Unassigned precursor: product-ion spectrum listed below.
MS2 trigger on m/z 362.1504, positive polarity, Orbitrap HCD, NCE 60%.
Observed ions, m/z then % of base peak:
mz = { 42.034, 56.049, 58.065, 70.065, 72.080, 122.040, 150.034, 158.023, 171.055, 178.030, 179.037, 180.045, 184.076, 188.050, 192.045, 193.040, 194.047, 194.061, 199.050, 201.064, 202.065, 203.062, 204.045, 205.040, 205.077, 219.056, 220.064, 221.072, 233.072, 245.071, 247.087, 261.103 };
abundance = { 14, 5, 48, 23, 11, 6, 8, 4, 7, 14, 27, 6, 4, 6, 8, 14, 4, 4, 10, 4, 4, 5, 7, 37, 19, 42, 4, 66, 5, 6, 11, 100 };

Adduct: [M+H]+
Formula: C18H20FN3O4
Groups: carboxylic acid, tertiary amine, aniline nitrogen, benzene ring, pyridine, piperazine, aryl fluoride
Smiles: CC1COc2c(N3CCN(C)CC3)c(F)cc3c(=O)c(C(=O)O)cn1c23
Name: Levofloxacin
Reported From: Streptomyces hygroscopicus
